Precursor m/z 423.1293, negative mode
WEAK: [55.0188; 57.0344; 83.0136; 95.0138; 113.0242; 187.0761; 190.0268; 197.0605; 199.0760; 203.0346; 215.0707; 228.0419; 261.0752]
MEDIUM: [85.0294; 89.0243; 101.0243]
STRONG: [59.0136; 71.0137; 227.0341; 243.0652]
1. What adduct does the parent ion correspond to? [M-H]-
2. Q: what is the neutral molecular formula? C20H24O10
3. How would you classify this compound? Furanocoumarins
4. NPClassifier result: Shikimates and Phenylpropanoids > Coumarins > Furocoumarins
5. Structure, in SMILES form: CC(C)(OC1OC(CO)C(O)C(O)C1O)C1Cc2cc3ccc(=O)oc3c(O)c2O1
6. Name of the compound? Isorutarin
7. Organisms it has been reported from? Ruta graveolens, Ruta corsica, Ruta chalepensis
8. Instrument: Orbitrap ID-X
9. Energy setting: NCE 60
